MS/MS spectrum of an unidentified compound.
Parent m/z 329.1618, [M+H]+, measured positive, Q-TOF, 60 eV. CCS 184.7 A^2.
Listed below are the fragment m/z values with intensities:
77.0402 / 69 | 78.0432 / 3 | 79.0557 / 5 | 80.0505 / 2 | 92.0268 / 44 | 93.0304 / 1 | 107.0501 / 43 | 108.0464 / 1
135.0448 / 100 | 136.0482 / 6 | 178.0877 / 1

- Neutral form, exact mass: 328.1535
- Report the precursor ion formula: C17H21N4O3+
- Give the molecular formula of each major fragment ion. 135.0448 C8H7O2+; 107.0501 C7H7O+; 77.0402 C6H5+
- Which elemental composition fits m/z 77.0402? C6H5+
- Fragment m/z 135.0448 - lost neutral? C9H14N4O
- Characteristic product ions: 135.0448 = methylenedioxybenzyl or methoxybenzoyl, 77.0402 = phenyl
- Molecular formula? C17H20N4O3
- In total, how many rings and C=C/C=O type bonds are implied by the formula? 10
- What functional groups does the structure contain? amide; methoxy; benzene ring; pyrimidine
- Proposed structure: CCc1ncncc1C(=O)NCCNC(=O)c1ccc(OC)cc1
